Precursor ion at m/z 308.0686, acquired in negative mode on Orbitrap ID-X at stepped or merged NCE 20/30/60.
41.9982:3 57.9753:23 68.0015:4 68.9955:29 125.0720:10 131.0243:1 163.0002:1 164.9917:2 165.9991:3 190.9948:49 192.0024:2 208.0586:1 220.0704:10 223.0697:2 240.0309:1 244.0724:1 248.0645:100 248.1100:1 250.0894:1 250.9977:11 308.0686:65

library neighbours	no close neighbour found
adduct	[M-H]-
formula	C11H14F3N3O2S
fragments	248.0645 C9H9F3N3O2-; 68.9955 CF3-; 57.9753 CNS-
diagnostic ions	41.9982 = cyanate
name	2,2-dimethyl-N-[5-oxo-6-(trifluoromethyl)-2,3,5,6-tetrahydroimidazo[2,1-b][1,3]thiazol-6-yl]propanamide
smiles	CC(C)(C)C(=O)NC1(C(F)(F)F)N=C2SCCN2C1=O
